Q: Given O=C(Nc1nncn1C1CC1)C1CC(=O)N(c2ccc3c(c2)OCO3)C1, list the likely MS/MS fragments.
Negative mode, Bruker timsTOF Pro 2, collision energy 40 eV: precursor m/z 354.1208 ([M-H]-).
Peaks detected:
peak_mz = [82.028,83.035,121.051,122.035,123.020,123.067,137.047,144.045,146.059,161.048,161.082,162.055,164.034,165.041,177.078,190.050,205.073,218.046,230.045,272.067];
intensity = [6,35,14,9,18,26,11,5,6,6,11,13,11,25,26,19,100,24,27,49];
annotation = ["","C2H3N4-","","C5H4N3O-","C5H3N2O2-","C5H7N4-","C5H5N4O-","C9H6NO-","","C7H5N4O-","","C9H8NO2-","C8H6NO3-","C6H5N4O2-","C8H9N4O-","C10H8NO3-","C9H9N4O2-","C11H8NO4-","C12H8NO4-",""]
Collision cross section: 199.5
